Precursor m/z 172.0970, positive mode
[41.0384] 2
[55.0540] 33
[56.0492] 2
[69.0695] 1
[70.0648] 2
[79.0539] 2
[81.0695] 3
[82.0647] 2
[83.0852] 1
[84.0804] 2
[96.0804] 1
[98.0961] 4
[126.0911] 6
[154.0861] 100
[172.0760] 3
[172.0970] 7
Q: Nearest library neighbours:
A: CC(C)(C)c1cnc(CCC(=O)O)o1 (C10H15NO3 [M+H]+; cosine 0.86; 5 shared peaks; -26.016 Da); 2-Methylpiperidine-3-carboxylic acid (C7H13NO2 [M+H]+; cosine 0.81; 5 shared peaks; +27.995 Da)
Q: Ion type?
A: [M+H]+
Q: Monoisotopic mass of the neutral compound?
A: 171.0895
Q: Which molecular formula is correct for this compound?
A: C8H13NO3
Q: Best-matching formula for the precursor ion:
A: C8H14NO3+
Q: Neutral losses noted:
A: H2O (water) to 154.0861; CH2O2 (formic acid (or H2O + CO)) to 126.0911
Q: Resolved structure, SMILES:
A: O=C(O)CC1CCCCNC1=O
Q: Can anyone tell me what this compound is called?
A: 2-(2-oxoazepan-3-yl)acetic acid
Q: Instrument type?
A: Orbitrap ID-X
Q: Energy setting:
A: NCE 15/20/60 merged
